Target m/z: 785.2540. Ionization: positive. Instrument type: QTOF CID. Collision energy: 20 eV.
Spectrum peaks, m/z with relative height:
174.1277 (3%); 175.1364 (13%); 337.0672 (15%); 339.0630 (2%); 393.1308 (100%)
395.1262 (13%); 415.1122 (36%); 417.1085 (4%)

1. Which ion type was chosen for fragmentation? [2M+H]+
2. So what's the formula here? C19H24N2O3S2
3. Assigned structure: CC(=O)NCc1ccc(S(=O)(=O)N2CCc3cc(C(C)(C)C)ccc32)s1
